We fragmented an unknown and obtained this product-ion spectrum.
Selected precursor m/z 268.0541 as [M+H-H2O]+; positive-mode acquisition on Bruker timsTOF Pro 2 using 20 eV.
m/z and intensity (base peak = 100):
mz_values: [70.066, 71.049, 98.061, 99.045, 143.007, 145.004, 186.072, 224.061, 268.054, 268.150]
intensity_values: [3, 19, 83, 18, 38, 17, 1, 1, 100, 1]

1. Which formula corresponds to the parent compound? C13H13ClFNO3
2. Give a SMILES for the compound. N(C(=O)Cc1ccc(F)cc1Cl)C1CC(C(=O)O)C1
